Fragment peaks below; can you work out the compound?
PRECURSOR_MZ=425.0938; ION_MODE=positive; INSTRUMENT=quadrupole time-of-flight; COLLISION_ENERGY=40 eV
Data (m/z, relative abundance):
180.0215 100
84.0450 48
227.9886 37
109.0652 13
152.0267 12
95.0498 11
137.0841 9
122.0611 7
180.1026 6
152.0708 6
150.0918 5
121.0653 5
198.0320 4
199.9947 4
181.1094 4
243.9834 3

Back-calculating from [M+H]+, 425.0938 - 1.0073 yields a neutral mass of 424.0865 Da.
Accurate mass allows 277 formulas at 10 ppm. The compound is C19H21ClN2O5S (+1.3 ppm, 10 rings plus double bonds).
Major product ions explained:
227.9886 C9H7ClNO2S+, loss of C10H15NO3
180.0215 C9H7ClNO+, loss of C10H15NO4S
152.0267 C8H7ClN+, loss of C11H15NO5S
109.0652 C7H9O+, loss of C12H13ClN2O4S
84.0450 C4H6NO+, loss of C15H16ClNO4S
Portions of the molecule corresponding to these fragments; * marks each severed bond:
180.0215 *c1cc2c(cc1Cl)CCC(=O)N2
109.0652 *C(*)c1ccc(CC)o1
84.0450 *C1COCCN1*
Identified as CCc1ccc(C2COCCN2S(=O)(=O)c2cc3c(cc2Cl)CCC(=O)N3)o1 (molecular formula C19H21ClN2O5S).
